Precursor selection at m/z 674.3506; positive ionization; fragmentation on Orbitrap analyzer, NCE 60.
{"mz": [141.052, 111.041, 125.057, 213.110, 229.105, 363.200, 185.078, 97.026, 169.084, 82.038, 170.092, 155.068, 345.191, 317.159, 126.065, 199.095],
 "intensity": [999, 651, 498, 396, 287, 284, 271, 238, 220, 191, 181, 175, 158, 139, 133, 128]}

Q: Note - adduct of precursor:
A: [M+Na]+
Q: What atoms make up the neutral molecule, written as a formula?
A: C34H53NO11
Q: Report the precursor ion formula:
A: C34H53NNaO11+
Q: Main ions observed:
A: 363.200 C15H32NaO8+; 229.105 C9H18NaO5+; 213.110 C9H18NaO4+; 185.078 C7H14NaO4+; 141.052 C5H10NaO3+; 125.057 C5H10NaO2+; 111.041 C4H8NaO2+; 97.026 C3H6NaO2+
Q: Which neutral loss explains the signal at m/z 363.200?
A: C19H21NO3
Q: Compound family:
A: Benzenoids > Phenanthrenes and derivatives
Q: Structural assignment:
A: C=CCN1CCC23c4c5ccc(O)c4OC2C(OCCOCCOCCOCCOCCOCCOCCOC)CCC3(O)C1C5
Q: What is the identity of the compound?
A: Naloxegol
